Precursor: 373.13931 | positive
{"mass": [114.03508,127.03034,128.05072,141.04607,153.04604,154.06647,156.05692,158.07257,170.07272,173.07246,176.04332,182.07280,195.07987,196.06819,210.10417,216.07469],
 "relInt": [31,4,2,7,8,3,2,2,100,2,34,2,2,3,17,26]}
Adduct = [M+H]+
Candidate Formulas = C15H16F4N6O (-0.4 ppm), C15H24F3O5P (+1.8 ppm), C13H21N6O5P (+2.5 ppm); 53 CHNOPSFCl formulas within 5 ppm
Formula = C15H16F4N6O
Smiles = Cc1nc(N(C)CC2CN(c3cc(C(F)(F)F)ncn3)C2)[nH]c(=O)c1F
Instrument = Orbitrap ID-X
Collision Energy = 60% (normalized)
